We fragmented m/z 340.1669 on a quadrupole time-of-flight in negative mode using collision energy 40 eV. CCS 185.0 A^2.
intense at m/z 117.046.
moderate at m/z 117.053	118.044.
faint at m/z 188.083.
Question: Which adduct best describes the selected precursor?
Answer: [M-H]-
Question: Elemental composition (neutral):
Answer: C19H23N3O3
Question: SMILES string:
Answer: c1nc2ccccc2n1CCC(=O)NC1C2CCC(C2)C1C(=O)OC
